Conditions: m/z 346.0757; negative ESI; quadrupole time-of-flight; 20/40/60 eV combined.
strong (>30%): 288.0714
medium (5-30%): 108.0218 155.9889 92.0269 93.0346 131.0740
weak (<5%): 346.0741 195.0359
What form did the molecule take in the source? [M-H]-. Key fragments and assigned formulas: 288.0714 C15H14NO3S-; 155.9889 C6H4O3S-; 131.0740 C9H9N-; 93.0346 C6H5O-; 92.0269 C6H4O-. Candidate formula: C17H17NO5S. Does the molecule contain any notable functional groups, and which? carboxylic acid, aniline nitrogen, sulfonamide, benzene ring. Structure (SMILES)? O=C(O)COc1ccc(S(=O)(=O)Nc2ccc3c(c2)CCC3)cc1.
